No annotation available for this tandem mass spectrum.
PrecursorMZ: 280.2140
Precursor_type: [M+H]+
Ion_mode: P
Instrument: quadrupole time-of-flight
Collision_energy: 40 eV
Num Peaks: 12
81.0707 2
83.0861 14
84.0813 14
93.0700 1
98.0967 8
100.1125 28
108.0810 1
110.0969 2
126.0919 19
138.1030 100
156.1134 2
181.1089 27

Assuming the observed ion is [M+H]+, M is 280.2140 - 1.0073 = 279.2067 Da.
Candidate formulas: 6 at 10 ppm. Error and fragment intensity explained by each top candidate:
C11H26FN5O2 -1.2 ppm, 30%
C14H25N5O +2.9 ppm, 100%
C12H30N3O2P -3.0 ppm, 42%
C11H29N5OS -9.2 ppm, 30%
best_formula=C14H25N5O ppm_error=+2.9 rdbe=5
Here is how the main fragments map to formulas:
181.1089 C8H13N4O+, loss of C6H13N
138.1030 C7H12N3+, loss of C7H14N2O
126.0919 C7H12NO+, loss of C7H14N4
100.1125 C6H14N+, loss of C8H12N4O
83.0861 C6H11+, loss of C8H15N5O
Formula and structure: C14H25N5O; CC1CCCN(C(=O)NCc2n[nH]c(C(C)(C)C)n2)C1
